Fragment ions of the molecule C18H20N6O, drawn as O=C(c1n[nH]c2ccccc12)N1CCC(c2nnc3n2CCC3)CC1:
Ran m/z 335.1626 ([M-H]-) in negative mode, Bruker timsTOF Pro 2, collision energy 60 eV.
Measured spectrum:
strong (>30%): 116.027 117.046 [C7H5N2-] 253.109
medium (5-30%): 88.032 144.033 226.098 [C13H12N3O-] 335.163 [C18H19N6O-]
weak (<5%): 115.030 [C7H3N2-] 145.041 [C8H5N2O-] 172.052 [C9H6N3O-] 186.067 [C10H8N3O-] 191.130 [C10H15N4-]
